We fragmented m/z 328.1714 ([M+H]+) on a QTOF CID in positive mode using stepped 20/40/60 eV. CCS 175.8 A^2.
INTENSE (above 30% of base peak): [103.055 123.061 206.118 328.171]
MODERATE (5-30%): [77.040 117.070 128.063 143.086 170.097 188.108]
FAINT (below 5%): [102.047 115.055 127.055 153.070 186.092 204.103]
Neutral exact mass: 327.1635. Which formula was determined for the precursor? C20H23FNO2+. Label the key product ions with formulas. 206.118 C12H16NO2+; 204.103 C12H14NO2+; 143.086 C11H11+; 123.061 C8H8F+; 103.055 C8H7+. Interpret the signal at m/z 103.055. C8H7+. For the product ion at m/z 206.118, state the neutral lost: C8H7F. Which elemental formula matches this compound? C20H22FNO2. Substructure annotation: carboxylic acid, tertiary amine, benzene ring, piperidine, aryl fluoride. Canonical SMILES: CC(c1ccccc1F)N1CCC(c2ccccc2C(=O)O)CC1.
